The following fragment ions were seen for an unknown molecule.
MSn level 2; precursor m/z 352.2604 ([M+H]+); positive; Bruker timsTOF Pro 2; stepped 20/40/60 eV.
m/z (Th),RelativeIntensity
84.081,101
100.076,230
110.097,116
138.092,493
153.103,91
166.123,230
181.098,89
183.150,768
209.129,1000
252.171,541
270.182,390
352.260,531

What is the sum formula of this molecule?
C19H33N3O3
Enter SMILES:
N1(C(=O)NCCOC2CCCCC2)CCC(N2CCCCC2=O)CC1
